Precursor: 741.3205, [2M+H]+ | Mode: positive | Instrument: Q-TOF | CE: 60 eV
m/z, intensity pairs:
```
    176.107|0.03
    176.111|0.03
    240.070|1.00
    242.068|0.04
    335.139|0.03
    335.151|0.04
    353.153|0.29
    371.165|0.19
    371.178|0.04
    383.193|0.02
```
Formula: C17H26N2O5S. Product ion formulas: 353.153 C17H25N2O4S+, 240.070 C11H14NO3S+. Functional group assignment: amide, alcohol, sulfonamide, benzene ring, piperidine. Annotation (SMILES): CC(C)CNS(=O)(=O)c1ccc(C(=O)N2CCC(CO)C(O)C2)cc1.
